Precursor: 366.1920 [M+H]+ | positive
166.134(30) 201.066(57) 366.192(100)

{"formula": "C20H23N5O2", "groups": "urea, benzene ring, pyridine, piperidine, pyrazole", "smiles": "Cc1[nH]ncc1C1CCN(C(=O)Nc2ccc3ccc(=O)n(C)c3c2)CC1", "instrument": "Orbitrap ID-X", "collision_energy": "15% (normalized)"}
